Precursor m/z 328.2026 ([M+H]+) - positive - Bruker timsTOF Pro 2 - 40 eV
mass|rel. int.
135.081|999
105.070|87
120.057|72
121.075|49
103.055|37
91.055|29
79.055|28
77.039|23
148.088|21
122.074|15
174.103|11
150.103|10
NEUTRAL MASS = 327.1947
PRECURSOR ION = C19H26N3O2+
FRAGMENTS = 135.081 C9H11O+, 120.057 C6H6N3+, 105.070 C8H9+
DIAGNOSTIC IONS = 91.055 = benzyl/tropylium; 77.039 = phenyl
FORMULA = C19H25N3O2
RDBE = 9
GROUPS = alcohol; methoxy; aniline nitrogen; benzene ring; pyridine; piperidine
SMILES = COc1cc(CNc2cccnc2N2CCC(O)CC2)ccc1C
